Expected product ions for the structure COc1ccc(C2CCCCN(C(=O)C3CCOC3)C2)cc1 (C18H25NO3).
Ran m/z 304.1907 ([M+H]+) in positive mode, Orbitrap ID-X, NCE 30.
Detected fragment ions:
* 206.1539 | 100%
* 121.0646 | 65%
* 304.1908 | 49%
* 128.0703 | 15%
* 98.0962 | 15%
* 99.0438 | 15%
* 196.1331 | 13%
* 189.1273 | 12%
* 81.0696 | 9%
* 133.1010 | 9%
* 71.0489 | 8%
* 116.0706 | 4%
